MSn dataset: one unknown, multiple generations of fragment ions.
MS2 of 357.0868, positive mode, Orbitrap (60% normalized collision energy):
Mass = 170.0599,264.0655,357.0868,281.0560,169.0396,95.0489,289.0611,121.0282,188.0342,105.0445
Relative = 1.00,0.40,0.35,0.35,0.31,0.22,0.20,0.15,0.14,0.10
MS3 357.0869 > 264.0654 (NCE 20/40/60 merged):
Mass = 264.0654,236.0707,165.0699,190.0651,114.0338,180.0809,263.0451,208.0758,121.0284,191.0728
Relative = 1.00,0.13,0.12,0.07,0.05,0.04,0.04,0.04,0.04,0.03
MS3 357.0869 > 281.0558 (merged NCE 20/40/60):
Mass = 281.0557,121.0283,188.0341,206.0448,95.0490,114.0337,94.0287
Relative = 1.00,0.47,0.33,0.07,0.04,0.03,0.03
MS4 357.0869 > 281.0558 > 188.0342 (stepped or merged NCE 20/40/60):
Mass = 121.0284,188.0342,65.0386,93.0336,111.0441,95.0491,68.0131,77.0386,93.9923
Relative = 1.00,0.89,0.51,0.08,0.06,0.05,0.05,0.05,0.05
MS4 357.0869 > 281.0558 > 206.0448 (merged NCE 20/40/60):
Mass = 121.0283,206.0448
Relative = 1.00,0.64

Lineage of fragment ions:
C21H13N2O4+ -(C6H4)-> C15H9N2O4+
1. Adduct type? [M+H]+
2. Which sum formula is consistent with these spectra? C21H12N2O4
3. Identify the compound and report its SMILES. c1(-n2c(-c3ccco3)nc3oc4ccccc4c(=O)c3c2=O)ccccc1
